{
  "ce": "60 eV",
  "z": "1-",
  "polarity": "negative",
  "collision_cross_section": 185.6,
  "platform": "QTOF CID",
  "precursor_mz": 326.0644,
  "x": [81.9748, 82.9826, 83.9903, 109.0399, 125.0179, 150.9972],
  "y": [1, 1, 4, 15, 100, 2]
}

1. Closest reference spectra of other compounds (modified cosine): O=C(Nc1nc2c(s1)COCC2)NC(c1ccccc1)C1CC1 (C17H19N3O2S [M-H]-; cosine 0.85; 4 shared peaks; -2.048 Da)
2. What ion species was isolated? [M-H]-
3. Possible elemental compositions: C13H17N3O3S2 (+1.7 ppm), C11H14FN7S2 (-5.9 ppm), C8H17F3NO7P (+6.7 ppm), C15H15F2NO3S (-7.3 ppm), C7H13F4N3O7 (+8.3 ppm); 73 CHNOPSFCl formulas within 10 ppm
4. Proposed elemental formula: C13H17N3O3S2
5. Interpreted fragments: 125.0179 C5H5N2S-; 83.9903 C3H2NS-
6. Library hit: N-[5-(cyclopropanesulfonyl)-4H,5H,6H,7H-[1,3]thiazolo[5,4-c]pyridin-2-yl]cyclopropanecarboxamide
7. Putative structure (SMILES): O=C(Nc1nc2c(s1)CN(S(=O)(=O)C1CC1)CC2)C1CC1
